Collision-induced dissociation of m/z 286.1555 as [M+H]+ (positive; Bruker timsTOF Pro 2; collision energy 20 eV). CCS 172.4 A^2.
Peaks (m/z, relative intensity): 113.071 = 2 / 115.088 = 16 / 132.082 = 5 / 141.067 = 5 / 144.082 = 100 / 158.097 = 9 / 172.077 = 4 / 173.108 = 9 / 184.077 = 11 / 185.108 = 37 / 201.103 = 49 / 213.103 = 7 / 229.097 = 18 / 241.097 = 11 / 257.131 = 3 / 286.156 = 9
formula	C16H19N3O2
smiles	CCN1CN(C(=O)Cc2c[nH]c3c(C)cccc23)CC1=O
name	3-ethyl-1-[2-(7-methyl-1H-indol-3-yl)acetyl]imidazolidin-4-one
